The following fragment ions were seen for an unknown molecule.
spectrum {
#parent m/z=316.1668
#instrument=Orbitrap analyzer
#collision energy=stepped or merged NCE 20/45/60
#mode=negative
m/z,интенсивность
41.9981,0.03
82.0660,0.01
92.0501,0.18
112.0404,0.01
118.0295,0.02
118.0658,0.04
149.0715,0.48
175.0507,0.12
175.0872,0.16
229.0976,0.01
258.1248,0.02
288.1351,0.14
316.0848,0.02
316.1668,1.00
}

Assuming [M-H]-, what neutral mass results? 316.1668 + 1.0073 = 317.1741 Da.
Within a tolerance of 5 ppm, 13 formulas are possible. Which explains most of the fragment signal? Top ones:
C17H23N3O3 +0.4 ppm, 100%
C10H23N9OS -1.7 ppm, 88%
C14H24FN3O4 -3.2 ppm, 74%
C11H24N7O2P +3.7 ppm, 79%
C17H23N3O3 explains the most fragment signal, so it is taken as the formula (+0.4 ppm, 8 rings plus double bonds).
Product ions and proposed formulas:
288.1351 C15H18N3O3-, loss of ethylene (C2H4)
175.0872 C10H11N2O-, loss of C7H11NO2
175.0507 C9H7N2O2-, loss of C8H15NO
149.0715 C8H9N2O-, loss of C9H13NO2
118.0658 C8H8N-, loss of C9H14N2O3
92.0501 C6H6N-, loss of C11H16N2O3
41.9981 CNO-, loss of C16H22N2O2; cyanate
Each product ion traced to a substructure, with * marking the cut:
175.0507 *C(=O)Nc1cccc(C(=O)NC)c1
149.0715 *Nc1cccc(C(=O)NC)c1
92.0501 *Nc1cccc(*)c1
Output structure CNC(=O)c1cccc(NC(=O)C2(N3CCOCC3)CCC2)c1, formula C17H23N3O3.
